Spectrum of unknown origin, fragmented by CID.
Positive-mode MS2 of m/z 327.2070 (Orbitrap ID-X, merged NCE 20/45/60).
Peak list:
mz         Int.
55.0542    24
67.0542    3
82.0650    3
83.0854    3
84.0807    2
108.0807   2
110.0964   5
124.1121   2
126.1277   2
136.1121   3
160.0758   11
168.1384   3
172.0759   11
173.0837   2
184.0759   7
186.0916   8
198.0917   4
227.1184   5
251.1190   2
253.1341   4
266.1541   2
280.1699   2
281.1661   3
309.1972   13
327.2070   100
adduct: [M+H]+
neutral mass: 326.1994
precursor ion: C20H27N2O2+
fragments: 309.1972 C20H25N2O+, 172.0759 C11H10NO+, 55.0542 C4H7+
neutral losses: H2O (water) to 309.1972
formula: C20H26N2O2
rdbe: 9
class: Cinchona alkaloids
np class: Alkaloids > Tryptophan alkaloids
groups: alcohol, methoxy, tertiary amine, benzene ring, pyridine, piperidine
smiles: CCC1CN2CCC1CC2C(O)c1ccnc2ccc(OC)cc12
main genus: Cinchona
